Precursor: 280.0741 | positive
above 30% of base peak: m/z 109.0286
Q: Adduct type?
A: [M+H]+
Q: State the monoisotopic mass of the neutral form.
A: 279.0662
Q: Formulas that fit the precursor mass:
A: C13H6FN7 (-0.2 ppm), C7H14ClN7OS (-0.3 ppm), C8H17F3NO2PS (-0.5 ppm), C14H14ClNO3 (+2.2 ppm), C8H15ClN5O2P (+5.9 ppm); 40 CHNOPSFCl formulas within 10 ppm
Q: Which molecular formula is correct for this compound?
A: C14H14ClNO3
Q: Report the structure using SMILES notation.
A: c1(C)cc(NC(=O)c2ccc(C)o2)c(OC)cc1Cl
Q: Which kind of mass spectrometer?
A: Bruker timsTOF Pro 2
Q: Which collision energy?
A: 40 eV
Q: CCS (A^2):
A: 161.9
